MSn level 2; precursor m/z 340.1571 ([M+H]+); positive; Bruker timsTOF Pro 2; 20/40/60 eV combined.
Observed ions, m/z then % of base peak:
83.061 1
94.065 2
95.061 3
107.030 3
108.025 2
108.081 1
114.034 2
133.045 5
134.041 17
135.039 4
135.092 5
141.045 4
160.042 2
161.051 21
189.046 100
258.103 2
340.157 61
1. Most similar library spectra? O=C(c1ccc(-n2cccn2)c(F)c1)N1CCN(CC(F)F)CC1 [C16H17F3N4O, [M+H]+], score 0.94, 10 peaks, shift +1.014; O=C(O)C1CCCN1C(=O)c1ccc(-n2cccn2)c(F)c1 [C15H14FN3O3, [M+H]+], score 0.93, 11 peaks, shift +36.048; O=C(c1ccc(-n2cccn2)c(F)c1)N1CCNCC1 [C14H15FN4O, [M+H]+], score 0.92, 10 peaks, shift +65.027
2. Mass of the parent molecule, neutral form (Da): 339.1495
3. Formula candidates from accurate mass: C18H18FN5O (+0.8 ppm), C15H24F3NO2S (+5.4 ppm), C12H23ClFN5O3 (+7.3 ppm), C9H21F4N5O4 (-9.3 ppm), C15H28ClFNO2P (-9.4 ppm); 43 CHNOPSFCl formulas within 10 ppm
4. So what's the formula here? C18H18FN5O
5. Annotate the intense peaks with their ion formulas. 189.046 C10H6FN2O+, 161.051 C9H6FN2+, 141.045 C9H5N2+, 135.092 C8H11N2+, 134.041 C8H5FN+
6. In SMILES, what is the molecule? Cn1cc(C2CCCN2C(=O)c2ccc(-n3cccn3)c(F)c2)cn1
7. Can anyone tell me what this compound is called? 4-{1-[3-fluoro-4-(1H-pyrazol-1-yl)benzoyl]pyrrolidin-2-yl}-1-methyl-1H-pyrazole
